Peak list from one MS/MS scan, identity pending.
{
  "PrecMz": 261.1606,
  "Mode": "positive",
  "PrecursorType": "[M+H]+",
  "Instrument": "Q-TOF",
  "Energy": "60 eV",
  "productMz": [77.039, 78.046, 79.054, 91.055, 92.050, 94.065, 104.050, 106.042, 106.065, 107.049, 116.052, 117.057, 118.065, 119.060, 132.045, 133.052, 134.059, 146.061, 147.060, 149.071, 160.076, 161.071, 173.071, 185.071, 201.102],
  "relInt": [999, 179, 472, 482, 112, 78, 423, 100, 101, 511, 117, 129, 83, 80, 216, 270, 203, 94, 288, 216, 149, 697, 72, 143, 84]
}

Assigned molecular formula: C15H20N2O2. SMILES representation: C1(C)CN(c2nc3cc(C)ccc3o2)CC(C)C1O.
